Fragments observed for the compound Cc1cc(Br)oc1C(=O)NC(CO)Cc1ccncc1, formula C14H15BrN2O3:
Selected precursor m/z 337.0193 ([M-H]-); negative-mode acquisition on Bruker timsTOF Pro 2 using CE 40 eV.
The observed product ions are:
78.919 74 "Br-"; 84.009 30 "C3H2NO2-"; 92.051 100 "C6H6N-"; 201.951 3 "C6H5BrNO2-"
